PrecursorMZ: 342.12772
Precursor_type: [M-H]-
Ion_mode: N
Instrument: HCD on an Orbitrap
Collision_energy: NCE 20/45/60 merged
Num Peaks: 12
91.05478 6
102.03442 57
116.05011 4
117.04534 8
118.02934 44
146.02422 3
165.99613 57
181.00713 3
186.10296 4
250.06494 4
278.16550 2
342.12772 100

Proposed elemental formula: C18H21N3O2S
Structural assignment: CN(C)CC(Cc1ccccc1)NS(=O)(=O)c1ccc(C#N)cc1
